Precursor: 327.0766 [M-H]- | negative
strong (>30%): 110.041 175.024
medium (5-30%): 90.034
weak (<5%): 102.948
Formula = C15H12F4N2O2
Fragments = 110.041 C6H5FN-; 90.034 C6H4N-
Smiles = COc1ccc(C(F)(F)F)cc1NC(=O)Nc1ccccc1F
Instrument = Orbitrap ID-X
Collision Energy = NCE 60
